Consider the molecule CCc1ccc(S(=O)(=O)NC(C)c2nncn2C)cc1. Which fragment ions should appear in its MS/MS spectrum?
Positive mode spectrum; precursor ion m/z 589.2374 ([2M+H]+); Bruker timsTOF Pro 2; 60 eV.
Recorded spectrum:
84.056   100 "C3H6N3+" | 105.070   32 "C8H9+"
110.072   93 "C5H8N3+" | 169.032   44 "C8H9O2S+"
295.122   21 "C13H19N4O2S+"
